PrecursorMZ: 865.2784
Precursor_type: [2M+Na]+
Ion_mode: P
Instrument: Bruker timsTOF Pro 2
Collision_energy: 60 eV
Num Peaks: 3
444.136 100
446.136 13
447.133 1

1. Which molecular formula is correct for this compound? C23H23N3O3S
